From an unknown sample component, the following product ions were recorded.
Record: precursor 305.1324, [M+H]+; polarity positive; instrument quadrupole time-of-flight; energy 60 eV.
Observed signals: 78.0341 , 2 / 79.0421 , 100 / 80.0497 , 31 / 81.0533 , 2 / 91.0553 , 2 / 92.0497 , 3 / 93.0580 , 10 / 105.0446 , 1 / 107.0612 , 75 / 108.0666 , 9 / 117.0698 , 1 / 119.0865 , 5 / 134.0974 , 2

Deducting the [M+H]+ adduct from the precursor gives 305.1324 - 1.0073 = 304.1251 Da.
Against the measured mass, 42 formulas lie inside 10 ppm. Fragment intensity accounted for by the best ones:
C9H20N8S2 -0.4 ppm, 99%
C14H14F2N6 +1.1 ppm, 99%
C16H20N2O2S +1.9 ppm, 99%
Explained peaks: C16H20N2O2S ties C9H20N8S2. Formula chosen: C16H20N2O2S (+1.9 ppm, RDBE 8).
Proposed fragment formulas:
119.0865 C9H11+, loss of C7H10N2O2S
107.0612 C6H7N2+, loss of C10H14O2S
93.0580 C6H7N+, loss of C10H14NO2S
80.0497 C5H6N+, loss of C11H15NO2S
79.0421 C5H5N+, loss of C11H16NO2S
Give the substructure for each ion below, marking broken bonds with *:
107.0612 *NCc1cccnc1
93.0580 *Cc1cccnc1
80.0497 *c1cccnc1
79.0421 *c1cccnc1
Correct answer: c1(C)c(C)cc(C)c(C)c1S(=O)(=O)NCc1cccnc1 with formula C16H20N2O2S
